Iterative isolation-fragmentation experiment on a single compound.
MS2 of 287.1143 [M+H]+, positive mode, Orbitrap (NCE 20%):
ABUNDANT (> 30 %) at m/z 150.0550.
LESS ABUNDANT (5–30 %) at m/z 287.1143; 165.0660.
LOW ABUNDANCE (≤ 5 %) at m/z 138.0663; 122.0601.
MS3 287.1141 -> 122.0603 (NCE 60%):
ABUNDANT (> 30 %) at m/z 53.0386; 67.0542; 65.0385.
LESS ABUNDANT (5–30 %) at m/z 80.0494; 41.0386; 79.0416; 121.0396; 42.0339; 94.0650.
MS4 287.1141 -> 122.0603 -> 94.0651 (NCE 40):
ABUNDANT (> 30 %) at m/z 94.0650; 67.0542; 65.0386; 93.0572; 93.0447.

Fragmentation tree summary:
C14H15N4O3+ -(C7H7N3O2)-> C7H8NO+ -(CO)-> C6H8N+
1. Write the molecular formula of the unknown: C14H14N4O3
2. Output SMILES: Cc1ncc(CO)c(C=NNC(=O)c2ccncc2)c1O
3. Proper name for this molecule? Pyridoxal isonicotinoyl hydrazone
